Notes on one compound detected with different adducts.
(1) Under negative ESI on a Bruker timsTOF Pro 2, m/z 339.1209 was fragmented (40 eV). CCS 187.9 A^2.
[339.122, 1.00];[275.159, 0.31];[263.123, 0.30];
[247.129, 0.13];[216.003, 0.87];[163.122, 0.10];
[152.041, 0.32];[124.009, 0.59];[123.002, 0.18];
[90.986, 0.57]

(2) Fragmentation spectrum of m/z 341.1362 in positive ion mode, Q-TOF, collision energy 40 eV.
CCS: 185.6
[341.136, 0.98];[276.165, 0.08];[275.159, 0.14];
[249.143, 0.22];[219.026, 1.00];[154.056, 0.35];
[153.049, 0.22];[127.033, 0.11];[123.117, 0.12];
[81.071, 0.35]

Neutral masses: 340.1282 from 339.1209 as [M-H]-; 340.1289 from 341.1362 as [M+H]+.
Formula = C16H24N2O2S2
Fragments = from the [M+H]+ precursor, 275.159 C16H23N2S+, 249.143 C14H21N2S+, 154.056 C7H10N2S+, 153.049 C7H9N2S+, 81.071 C6H9+
Smiles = O=S1(=O)CCC(c2csc(NCC3CC4CCC3CC4)n2)C1
